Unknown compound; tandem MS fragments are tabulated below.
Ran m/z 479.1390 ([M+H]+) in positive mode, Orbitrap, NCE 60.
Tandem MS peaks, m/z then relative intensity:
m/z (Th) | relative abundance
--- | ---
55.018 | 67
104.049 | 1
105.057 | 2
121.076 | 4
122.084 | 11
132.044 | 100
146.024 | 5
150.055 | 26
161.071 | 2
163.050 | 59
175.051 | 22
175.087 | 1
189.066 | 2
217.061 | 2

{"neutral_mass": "478.1311", "precursor_ion": "C24H23N4O5S+", "fragments": "163.050 C8H7N2O2+, 132.044 C8H6NO+, 55.018 C3H3O+", "formula": "C24H22N4O5S", "rdbe": "16", "groups": "amide; aniline nitrogen; sulfonamide; benzene ring; pyrimidine", "smiles": "Cc1ccc(NC(=O)CCn2c(=O)[nH]c(=O)c3ccccc32)cc1NS(=O)(=O)c1ccccc1"}
